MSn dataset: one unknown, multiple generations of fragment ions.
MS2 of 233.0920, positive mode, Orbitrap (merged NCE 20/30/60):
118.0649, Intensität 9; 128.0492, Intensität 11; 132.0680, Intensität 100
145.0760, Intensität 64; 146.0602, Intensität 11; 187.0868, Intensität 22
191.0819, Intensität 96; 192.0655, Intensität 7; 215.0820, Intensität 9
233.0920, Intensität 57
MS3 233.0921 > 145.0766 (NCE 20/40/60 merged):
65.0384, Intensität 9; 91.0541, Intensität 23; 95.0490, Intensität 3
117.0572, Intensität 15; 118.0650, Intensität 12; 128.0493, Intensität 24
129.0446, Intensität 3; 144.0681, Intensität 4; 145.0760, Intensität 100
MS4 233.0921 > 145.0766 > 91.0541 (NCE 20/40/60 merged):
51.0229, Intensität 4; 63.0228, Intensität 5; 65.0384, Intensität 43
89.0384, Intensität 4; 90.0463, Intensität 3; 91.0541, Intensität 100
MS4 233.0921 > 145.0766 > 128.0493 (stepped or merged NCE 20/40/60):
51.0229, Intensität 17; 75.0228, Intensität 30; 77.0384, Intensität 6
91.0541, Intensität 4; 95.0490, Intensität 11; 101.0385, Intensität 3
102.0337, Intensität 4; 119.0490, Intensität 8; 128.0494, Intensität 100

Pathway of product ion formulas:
C12H13N2O3+ -(C3H4O3)-> C9H9N2+ -(C2H2N2)-> C7H7+
C12H13N2O3+ -(C3H4O3)-> C9H9N2+ -(H3N)-> C9H6N+
{"adduct": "[M+H]+", "formula": "C12H12N2O3", "smiles": "CC(=O)Nc1cccc2c1ccn2CC(=O)O"}
